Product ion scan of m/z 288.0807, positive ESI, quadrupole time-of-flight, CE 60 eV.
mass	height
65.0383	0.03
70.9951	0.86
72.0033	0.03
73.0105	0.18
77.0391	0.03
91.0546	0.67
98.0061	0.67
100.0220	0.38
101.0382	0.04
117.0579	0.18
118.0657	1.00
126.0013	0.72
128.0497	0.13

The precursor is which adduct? [M+H]+
Candidate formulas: C14H13N3O2S (+2.0 ppm), C11H11F2N3O4 (+5.8 ppm), C10H13N3O7 (-6.7 ppm), C11H17N3O2S2 (-9.7 ppm); 40 CHNOPSFCl formulas within 10 ppm
Empirical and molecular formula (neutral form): C14H13N3O2S
Fragment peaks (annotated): 128.0497 C9H6N+, 126.0013 C5H4NOS+, 118.0657 C8H8N+, 117.0579 C8H7N+, 101.0382 C8H5+, 100.0220 C4H6NS+, 98.0061 C4H4NS+, 91.0546 C7H7+
Characteristic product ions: 91.0546 = benzyl/tropylium, 77.0391 = phenyl
Enter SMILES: Cc1ncsc1C(=O)N1c2ccccc2CC1C(N)=O
